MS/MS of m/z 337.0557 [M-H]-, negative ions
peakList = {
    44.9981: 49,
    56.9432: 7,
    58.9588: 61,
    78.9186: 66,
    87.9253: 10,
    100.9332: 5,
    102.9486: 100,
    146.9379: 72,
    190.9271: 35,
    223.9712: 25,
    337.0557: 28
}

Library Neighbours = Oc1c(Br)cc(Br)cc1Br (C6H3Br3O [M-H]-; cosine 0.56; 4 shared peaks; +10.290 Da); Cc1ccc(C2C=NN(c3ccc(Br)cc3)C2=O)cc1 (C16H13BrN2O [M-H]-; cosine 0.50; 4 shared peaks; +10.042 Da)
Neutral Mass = 338.0630
Formula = C15H19BrN2O2
Fragments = 223.9712 C9H7BrNO-; 78.9186 Br-
Rdbe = 7
Smiles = O=C(NC1CN(C2CCOCC2)C1)c1cccc(Br)c1
Name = 3-bromo-N-[1-(oxan-4-yl)azetidin-3-yl]benzamide
Instrument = Orbitrap ID-X, MSn scans merged into one pseudo-MS2
Collision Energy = merged NCE 20/30/40/60
